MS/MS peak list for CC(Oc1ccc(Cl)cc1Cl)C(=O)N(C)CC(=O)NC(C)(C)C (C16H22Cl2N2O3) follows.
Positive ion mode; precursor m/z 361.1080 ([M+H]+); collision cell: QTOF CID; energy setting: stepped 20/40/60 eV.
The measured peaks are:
MZ  Relative
127.0629  376
188.9878  999
200.1424  443
260.0244  538
288.0184  976
